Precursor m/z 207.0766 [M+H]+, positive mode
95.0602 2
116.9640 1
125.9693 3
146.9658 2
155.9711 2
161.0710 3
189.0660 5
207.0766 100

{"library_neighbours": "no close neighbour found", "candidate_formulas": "C10H10N2O3 (+0.9 ppm), C8H12F2N2S (+1.9 ppm), C7H11FN2O4 (-4.7 ppm)", "formula": "C10H10N2O3", "smiles": "CC1(C(=O)O)CC(=O)N=C2C=CC=CN21", "instrument": "Orbitrap ID-X", "collision_energy": "20% (normalized)"}
